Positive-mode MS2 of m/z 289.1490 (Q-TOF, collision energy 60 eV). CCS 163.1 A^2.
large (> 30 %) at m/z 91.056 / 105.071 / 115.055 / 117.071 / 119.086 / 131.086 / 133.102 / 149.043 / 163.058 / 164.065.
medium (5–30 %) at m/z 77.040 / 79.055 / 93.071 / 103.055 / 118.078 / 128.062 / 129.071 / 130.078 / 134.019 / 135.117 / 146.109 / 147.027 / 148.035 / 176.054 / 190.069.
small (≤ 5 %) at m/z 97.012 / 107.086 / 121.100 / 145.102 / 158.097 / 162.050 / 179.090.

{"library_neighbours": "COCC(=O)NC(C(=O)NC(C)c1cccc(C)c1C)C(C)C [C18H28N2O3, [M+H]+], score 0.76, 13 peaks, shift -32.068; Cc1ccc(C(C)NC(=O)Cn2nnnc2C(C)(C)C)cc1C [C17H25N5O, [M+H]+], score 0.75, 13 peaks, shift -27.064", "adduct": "[M+H]+", "formula": "C15H20N4S", "fragments": "163.058 C10H11S+; 149.043 C9H9S+; 133.102 C10H13+", "diagnostic_ions": "77.040 = phenyl", "groups": "thioether; benzene ring", "smiles": "Cc1cc(C)c(C)c(SCc2nnnn2C2CC2)c1C"}
